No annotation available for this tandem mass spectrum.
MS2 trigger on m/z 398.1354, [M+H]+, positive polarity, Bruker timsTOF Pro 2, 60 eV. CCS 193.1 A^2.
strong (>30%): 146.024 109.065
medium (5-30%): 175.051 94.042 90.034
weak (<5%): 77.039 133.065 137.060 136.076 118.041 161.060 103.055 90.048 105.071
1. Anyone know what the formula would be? C20H19N3O6
2. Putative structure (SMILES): COc1cccc(C(CC(=O)O)NC(=O)Cn2c(=O)[nH]c3ccccc3c2=O)c1
